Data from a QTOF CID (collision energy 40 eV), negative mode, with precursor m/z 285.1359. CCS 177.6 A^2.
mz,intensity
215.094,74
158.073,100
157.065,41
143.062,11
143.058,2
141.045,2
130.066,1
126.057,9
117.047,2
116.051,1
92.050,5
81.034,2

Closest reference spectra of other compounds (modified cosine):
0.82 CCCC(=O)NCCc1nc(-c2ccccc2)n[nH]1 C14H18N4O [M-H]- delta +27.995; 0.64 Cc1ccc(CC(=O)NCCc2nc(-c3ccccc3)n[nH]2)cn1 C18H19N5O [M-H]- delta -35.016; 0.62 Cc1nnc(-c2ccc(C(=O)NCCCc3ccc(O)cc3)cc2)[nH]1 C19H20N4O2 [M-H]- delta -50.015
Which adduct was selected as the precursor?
[M-H]-
What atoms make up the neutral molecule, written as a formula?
C15H18N4O2
Report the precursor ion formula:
C15H17N4O2-
Major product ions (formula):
215.094 C11H11N4O-, 158.073 C9H8N3-, 143.062 C9H7N2-, 126.057 C6H8NO2-
Report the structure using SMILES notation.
CCCC(=O)NCC(=O)Nc1ccn(-c2ccccc2)n1
